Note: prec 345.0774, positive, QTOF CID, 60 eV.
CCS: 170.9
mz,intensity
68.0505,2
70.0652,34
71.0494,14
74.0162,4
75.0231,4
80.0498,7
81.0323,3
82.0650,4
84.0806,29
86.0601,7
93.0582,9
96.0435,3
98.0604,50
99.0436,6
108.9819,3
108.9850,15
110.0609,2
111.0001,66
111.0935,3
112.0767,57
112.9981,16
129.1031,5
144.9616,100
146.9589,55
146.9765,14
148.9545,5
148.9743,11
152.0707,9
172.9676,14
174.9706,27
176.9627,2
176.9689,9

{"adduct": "[M+H]+", "formula": "C15H18Cl2N2O3", "smiles": "C1(NC(=O)CCOc2cc(Cl)cc(Cl)c2)CCC(=O)N(C)C1"}
